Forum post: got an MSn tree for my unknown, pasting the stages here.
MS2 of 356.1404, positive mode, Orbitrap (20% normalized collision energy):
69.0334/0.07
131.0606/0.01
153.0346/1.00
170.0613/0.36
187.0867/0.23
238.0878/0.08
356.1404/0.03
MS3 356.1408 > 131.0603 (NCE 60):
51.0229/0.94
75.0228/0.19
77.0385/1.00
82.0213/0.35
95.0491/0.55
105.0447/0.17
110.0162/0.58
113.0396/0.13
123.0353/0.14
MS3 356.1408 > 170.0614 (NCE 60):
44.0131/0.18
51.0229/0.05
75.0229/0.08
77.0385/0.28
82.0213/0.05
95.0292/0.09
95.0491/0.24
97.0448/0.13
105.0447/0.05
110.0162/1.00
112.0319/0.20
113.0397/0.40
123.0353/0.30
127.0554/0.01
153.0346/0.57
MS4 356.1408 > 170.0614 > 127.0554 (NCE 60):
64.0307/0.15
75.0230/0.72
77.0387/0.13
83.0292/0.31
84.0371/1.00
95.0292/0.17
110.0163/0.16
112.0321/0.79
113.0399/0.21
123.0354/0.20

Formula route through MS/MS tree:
C19H19FN3O3+ -(C11H12FNO3)-> C8H7N2+
C19H19FN3O3+ -(C11H10N2O)-> C8H9FNO2+ -(CHNO)-> C7H8FO+
ADDUCT: [M+H]+
FORMULA: C19H18FN3O3
SMILES: COc1ccc(C(=O)NCC(C)c2nc(-c3ccccc3)no2)c(F)c1
